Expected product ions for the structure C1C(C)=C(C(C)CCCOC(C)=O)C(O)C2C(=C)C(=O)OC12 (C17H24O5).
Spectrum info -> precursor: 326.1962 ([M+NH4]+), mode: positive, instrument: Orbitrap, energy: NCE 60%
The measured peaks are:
moz: [69.070, 91.054, 93.070, 105.070, 117.070, 119.086, 121.065, 128.062, 129.070, 131.086, 142.078, 143.086, 147.081, 157.101, 175.076, 185.133]
int: [21, 37, 18, 65, 32, 33, 29, 65, 80, 26, 31, 100, 25, 31, 20, 24]
assignment: ["C5H9+", "C7H7+", "C7H9+", "C8H9+", "C9H9+", "C9H11+", "C8H9O+", "C10H8+", "C10H9+", "C10H11+", "C11H10+", "C11H11+", "C10H11O+", "C12H13+", "C11H11O2+", "C14H17+"]
